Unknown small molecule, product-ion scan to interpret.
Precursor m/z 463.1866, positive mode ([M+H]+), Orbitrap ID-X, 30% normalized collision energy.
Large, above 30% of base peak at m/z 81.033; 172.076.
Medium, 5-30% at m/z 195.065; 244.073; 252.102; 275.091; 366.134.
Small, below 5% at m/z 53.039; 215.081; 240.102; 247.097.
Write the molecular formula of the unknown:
C26H26N2O6
Groups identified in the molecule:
amide, methoxy, benzene ring, pyridine, furan
Record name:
N-(2-furylmethyl)-N-[(2-hydroxy-7-methyl-3-quinolinyl)methyl]-3,4,5-trimethoxybenzamide
What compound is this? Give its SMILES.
COc1cc(C(=O)N(Cc2ccco2)Cc2cc3ccc(C)cc3[nH]c2=O)cc(OC)c1OC
